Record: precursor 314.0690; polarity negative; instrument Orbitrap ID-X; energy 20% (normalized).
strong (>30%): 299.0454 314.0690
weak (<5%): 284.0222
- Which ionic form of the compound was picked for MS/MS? [M-H]-
- State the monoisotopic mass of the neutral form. 315.0775
- Possible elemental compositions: C16H14ClN3O2 (-3.7 ppm), C9H19ClN3O5P (+3.8 ppm), C8H16Cl2FN7O (-4.7 ppm), C12H10ClN9 (+4.8 ppm), C7H15F2N7OS2 (+4.8 ppm); 30 CHNOPSFCl formulas within 5 ppm
- Identify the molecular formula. C16H14ClN3O2
- Rings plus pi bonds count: 11
- Which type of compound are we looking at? Diazanaphthalenes / Benzodiazines
- Which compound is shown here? Tyrphostin
- Elucidated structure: c1c(OC)c(OC)cc2c(Nc3cccc(Cl)c3)ncnc12
